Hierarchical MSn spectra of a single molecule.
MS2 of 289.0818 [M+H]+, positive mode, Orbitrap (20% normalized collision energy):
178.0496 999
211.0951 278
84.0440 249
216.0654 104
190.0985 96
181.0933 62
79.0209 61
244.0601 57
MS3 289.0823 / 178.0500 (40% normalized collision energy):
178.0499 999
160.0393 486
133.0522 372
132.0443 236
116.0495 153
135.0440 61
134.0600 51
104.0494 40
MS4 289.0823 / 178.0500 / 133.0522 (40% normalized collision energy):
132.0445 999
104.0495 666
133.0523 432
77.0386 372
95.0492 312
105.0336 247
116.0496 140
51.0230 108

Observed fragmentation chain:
C14H13N2O5+, minus C5H5NO2 gives C9H8NO3+, minus CHO2 gives C8H7NO+
formula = C14H12N2O5
smiles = O=C(O)c1ccc2c(c1)C(=O)N(C1CCC(=O)NC1=O)C2
